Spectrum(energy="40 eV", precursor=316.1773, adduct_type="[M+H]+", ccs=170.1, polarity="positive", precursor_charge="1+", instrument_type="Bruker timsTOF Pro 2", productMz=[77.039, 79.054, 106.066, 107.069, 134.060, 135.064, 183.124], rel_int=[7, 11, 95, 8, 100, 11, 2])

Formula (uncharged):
C16H21N5O2
Contained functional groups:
amide; pyridine; morpholine
Annotation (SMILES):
CCn1cnnc1C1CN(C(=O)c2ccc(C)nc2C)CCO1
